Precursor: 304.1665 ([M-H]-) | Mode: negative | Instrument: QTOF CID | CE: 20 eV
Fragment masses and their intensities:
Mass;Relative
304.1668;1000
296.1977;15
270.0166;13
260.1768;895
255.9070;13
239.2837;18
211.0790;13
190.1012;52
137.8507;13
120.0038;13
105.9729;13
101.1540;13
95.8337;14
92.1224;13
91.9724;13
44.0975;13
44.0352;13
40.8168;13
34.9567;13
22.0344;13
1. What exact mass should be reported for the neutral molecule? 305.1739
2. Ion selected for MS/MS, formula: C16H22N3O3-
3. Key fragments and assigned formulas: 260.1768 C15H22N3O-
4. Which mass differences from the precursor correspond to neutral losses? CO2 (carbon dioxide) to 260.1768
5. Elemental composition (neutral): C16H23N3O3
6. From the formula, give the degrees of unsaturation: 7
7. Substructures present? carboxylic acid, methoxy, piperidine, pyrimidine
8. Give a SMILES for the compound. COc1c(C)nc(C2CC2)nc1N1CCCC(C)(C(=O)O)C1
